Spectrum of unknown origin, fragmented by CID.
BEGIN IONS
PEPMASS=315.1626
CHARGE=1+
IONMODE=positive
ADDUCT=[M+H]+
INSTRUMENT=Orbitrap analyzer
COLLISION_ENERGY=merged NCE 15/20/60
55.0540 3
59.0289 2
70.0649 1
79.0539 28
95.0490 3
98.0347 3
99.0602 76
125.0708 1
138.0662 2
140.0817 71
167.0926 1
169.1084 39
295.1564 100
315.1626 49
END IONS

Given [M+H]+, one obtains M = 315.1626 - 1.0073 = 314.1553 Da.
17 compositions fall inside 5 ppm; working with C14H20F2N4O2 (-0.3 ppm; RDBE 6).
Annotated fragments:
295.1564 C14H20FN4O2+, loss of hydrogen fluoride (FH)
169.1084 C7H13N4O+, loss of C7H8F2O
140.0817 C6H10N3O+, loss of C8H11F2NO
99.0602 C6H8F+, loss of C8H13FN4O2
98.0347 C3H4N3O+, loss of C11H17F2NO
95.0490 C6H7O+, loss of C8H14F2N4O
79.0539 C6H7+, loss of C8H14F2N4O2
Q: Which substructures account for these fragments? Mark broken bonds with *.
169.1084 *N1CCCC(c2nc(=O)[nH][nH]2)C1
98.0347 *C(*)c1nc(=O)[nH][nH]1
Taken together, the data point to O=C(C1CCC(F)(F)CC1)N1CCCC(c2nc(=O)[nH][nH]2)C1 (C14H20F2N4O2).
